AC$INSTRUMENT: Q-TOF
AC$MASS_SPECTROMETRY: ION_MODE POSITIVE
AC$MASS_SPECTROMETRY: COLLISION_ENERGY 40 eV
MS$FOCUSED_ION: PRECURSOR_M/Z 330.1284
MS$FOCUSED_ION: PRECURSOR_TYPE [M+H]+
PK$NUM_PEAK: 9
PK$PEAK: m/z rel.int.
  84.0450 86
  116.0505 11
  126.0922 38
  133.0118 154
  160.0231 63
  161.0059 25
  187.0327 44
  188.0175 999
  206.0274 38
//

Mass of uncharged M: 329.1198. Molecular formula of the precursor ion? C17H20N3O2S+. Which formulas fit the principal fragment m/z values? 188.0175 C10H6NOS+, 187.0327 C10H7N2S+, 160.0231 C9H6NS+, 126.0922 C7H12NO+, 84.0450 C4H6NO+. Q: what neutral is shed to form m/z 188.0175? C7H14N2O. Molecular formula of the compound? C17H19N3O2S. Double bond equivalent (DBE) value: 10. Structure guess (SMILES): CC(C)N1CCC(NC(=O)c2ncsc2-c2ccccc2)C1=O.
